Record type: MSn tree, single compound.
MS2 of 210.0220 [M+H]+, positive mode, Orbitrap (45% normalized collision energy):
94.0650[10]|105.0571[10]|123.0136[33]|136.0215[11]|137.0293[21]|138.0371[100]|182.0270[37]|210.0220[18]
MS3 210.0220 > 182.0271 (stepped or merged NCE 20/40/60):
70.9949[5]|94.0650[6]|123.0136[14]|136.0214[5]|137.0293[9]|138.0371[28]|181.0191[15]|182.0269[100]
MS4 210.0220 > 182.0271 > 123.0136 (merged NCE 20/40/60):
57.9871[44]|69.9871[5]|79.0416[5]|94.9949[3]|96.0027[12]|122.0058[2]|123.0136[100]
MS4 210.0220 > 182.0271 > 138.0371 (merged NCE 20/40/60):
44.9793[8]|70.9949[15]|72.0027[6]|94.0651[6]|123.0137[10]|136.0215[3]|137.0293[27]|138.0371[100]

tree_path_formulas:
C9H8NO3S+ -(CO)-> C8H8NO2S+ -(C2H3O2)-> C6H5NS+
C9H8NO3S+ -(CO)-> C8H8NO2S+ -(CO2)-> C7H8NS+
1. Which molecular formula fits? C9H7NO3S
2. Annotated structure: Cc1sc(-c2ccco2)nc1C(=O)O
